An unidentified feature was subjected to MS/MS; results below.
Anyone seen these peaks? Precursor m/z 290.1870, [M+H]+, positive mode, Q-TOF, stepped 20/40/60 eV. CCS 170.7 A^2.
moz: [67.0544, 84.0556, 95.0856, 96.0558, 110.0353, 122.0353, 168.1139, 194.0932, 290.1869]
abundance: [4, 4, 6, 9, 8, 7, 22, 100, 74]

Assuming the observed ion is [M+H]+, M is 290.1870 - 1.0073 = 289.1797 Da.
Mass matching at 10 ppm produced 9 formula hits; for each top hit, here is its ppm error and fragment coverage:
C9H23N9S 0.0 ppm, 100%
C13H24FN3O3 -1.5 ppm, 91%
C16H23N3O2 +2.4 ppm, 100%
C14H28NO3P -3.3 ppm, 100%
C15H28ClNO2 -3.9 ppm, 100%
Peak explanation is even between C16H23N3O2 and C9H23N9S. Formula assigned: C16H23N3O2 (+2.4 ppm, RDBE 7).
Interpreting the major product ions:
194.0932 C9H12N3O2+, loss of C7H12
168.1139 C8H14N3O+, loss of C8H10O
122.0353 C5H4N3O+, loss of C11H20O
110.0353 C4H4N3O+, loss of C12H20O
96.0558 C4H6N3+, loss of C12H18O2
For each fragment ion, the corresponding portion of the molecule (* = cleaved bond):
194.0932 *C(=O)Nc1ccnn1CC1CCOC1
168.1139 *Nc1ccnn1CC1CCOC1
110.0353 *C(=O)Nc1ccnn1*
96.0558 *Cn1nccc1N*
So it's O=C(CC1=CCCCC1)Nc1ccnn1CC1CCOC1, which fits C16H23N3O2.
